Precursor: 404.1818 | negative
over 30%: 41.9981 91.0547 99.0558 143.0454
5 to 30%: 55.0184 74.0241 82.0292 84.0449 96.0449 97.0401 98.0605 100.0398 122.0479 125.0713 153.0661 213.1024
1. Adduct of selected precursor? [M-H]-
2. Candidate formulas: C22H32NO2PS (-0.1 ppm), C12H30F2N7O2PS (+0.8 ppm), C20H27N3O6 (-2.2 ppm), C16H29ClFN7S (+3.2 ppm); 50 CHNOPSFCl formulas within 5 ppm
3. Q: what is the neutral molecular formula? C20H27N3O6
4. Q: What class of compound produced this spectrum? Amino acids, peptides, and analogues
5. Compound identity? imidapril
6. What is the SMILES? CCOC(=O)C(CCc1ccccc1)NC(C)C(=O)N1C(=O)N(C)CC1C(=O)O
7. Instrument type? Orbitrap ID-X
8. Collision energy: NCE 60
